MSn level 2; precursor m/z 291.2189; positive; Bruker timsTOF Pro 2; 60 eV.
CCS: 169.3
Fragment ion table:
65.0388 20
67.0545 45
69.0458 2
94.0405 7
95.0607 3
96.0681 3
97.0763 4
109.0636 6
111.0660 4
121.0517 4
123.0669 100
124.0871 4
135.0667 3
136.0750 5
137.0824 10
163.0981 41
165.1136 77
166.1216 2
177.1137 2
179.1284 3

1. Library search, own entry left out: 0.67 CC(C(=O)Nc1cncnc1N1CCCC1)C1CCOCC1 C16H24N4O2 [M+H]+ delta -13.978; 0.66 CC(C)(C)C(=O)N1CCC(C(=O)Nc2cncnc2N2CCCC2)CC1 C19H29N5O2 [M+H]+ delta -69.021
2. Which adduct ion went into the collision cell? [M+H]+
3. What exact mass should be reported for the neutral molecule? 290.2107
4. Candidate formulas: C14H31N2O2P (-2.4 ppm), C16H26N4O (+3.3 ppm), C13H30N4OS (-8.3 ppm); 8 CHNOPSFCl formulas within 10 ppm
5. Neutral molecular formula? C16H26N4O
6. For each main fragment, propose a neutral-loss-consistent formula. 179.1284 C9H15N4+; 165.1136 C8H13N4+; 163.0981 C8H11N4+; 137.0824 C6H9N4+; 135.0667 C6H7N4+; 124.0871 C6H10N3+; 67.0545 C5H7+; 65.0388 C5H5+
7. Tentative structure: COC(Cn1c(C2CCC2)nnc1N1CCCC1)C1CC1
